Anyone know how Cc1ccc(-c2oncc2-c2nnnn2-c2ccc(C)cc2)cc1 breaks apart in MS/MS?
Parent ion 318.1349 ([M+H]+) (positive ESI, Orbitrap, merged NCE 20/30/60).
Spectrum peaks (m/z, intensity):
MAJOR [> 30 %] at m/z 91.054 [C7H7+]	119.049	170.071	173.071	198.066	275.117	290.129	318.135 [C18H16N5O+].
MODERATE [5–30 %] at m/z 109.064	118.065 [C8H8N+]	119.060	143.060.
